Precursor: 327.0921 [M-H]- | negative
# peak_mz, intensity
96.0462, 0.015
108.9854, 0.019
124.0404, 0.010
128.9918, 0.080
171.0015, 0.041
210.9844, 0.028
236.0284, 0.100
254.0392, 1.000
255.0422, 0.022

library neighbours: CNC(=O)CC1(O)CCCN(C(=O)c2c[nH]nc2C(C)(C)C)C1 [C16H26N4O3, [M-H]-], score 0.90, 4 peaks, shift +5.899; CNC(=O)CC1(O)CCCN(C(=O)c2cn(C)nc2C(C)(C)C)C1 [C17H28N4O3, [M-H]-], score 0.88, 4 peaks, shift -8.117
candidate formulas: C15H18ClFN2O3 (+1.2 ppm), C11H19F3N4S2 (-2.9 ppm), C15H20O6S (+4.0 ppm), C21H13FN2O (-5.5 ppm); 67 CHNOPSFCl formulas within 10 ppm
formula: C15H18ClFN2O3
name: 2-[1-(4-chloro-3-fluorobenzoyl)-3-hydroxypiperidin-3-yl]-N-methylacetamide
smiles: CNC(=O)CC1(O)CCCN(C(=O)c2ccc(Cl)c(F)c2)C1
instrument: Bruker timsTOF Pro 2
collision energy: 20/40/60 eV combined
ccs: 181.2
